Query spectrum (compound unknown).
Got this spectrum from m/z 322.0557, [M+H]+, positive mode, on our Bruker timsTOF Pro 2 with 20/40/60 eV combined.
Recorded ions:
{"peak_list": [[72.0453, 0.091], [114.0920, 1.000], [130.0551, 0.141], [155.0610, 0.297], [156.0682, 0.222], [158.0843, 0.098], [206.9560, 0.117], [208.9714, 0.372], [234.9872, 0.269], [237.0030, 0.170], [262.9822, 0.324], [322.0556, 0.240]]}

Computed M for [M+H]+: 322.0557 - 1.0073 = 321.0484
Elemental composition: C14H16BrN3O, +2.3 ppm, RDBE 8.
Explained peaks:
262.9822 C11H8BrN2O+, loss of C3H9N
234.9872 C10H8BrN2+, loss of C4H9NO
208.9714 C8H6BrN2+, loss of C6H11NO
155.0610 C10H7N2+, loss of C4H10BrNO
114.0920 C6H12NO+, loss of C8H5BrN2
Fragment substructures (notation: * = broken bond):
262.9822 *C(=O)C1CN(c2ccc(Br)cc2C#N)C1
234.9872 *C1CN(c2ccc(Br)cc2C#N)C1
155.0610 *c1ccc(N2CC(*)C2)c(C#N)c1
Match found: C14H16BrN3O / CCCNC(=O)C1CN(c2ccc(Br)cc2C#N)C1
